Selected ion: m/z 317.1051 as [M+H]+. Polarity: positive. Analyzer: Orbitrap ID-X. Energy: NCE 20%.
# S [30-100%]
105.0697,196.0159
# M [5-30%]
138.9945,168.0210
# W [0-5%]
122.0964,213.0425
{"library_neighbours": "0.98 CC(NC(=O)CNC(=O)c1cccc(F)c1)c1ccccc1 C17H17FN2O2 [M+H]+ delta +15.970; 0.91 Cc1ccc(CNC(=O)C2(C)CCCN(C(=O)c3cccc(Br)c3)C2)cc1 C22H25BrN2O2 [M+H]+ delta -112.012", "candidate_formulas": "C12H22F2O3S2 (-0.1 ppm), C17H17ClN2O2 (-0.1 ppm), C14H20O6S (-0.7 ppm), C14H21Cl2F3 (+1.8 ppm), C12H20ClF3N2S (-3.0 ppm); 27 CHNOPSFCl formulas within 5 ppm", "formula": "C17H17ClN2O2", "fragments": "213.0425 C9H10ClN2O2+; 196.0159 C9H7ClNO2+; 168.0210 C8H7ClNO+; 138.9945 C7H4ClO+; 105.0697 C8H9+", "rdbe": "10", "smiles": "CC(NC(=O)CNC(=O)c1cccc(Cl)c1)c1ccccc1"}
